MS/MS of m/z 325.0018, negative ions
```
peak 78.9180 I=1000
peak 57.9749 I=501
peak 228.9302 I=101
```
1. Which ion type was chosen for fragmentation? [M-H]-
2. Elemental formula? C13H15BrN2OS
3. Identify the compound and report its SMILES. Cc1ccc(C(=O)NC(=S)N2CCCC2)cc1Br
4. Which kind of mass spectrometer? Orbitrap ID-X
5. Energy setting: NCE 45%
